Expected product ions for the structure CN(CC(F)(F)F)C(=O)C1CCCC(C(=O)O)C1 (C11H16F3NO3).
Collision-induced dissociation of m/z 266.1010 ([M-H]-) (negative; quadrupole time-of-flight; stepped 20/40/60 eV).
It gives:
[92.031,44]|[105.070,26]|[107.050,25]|[109.065,143]|[153.056,207]|[162.092,241]|[178.087,29]|[182.099,125]|[206.082,181]|[226.088,205]|[246.095,999]|[266.101,380]
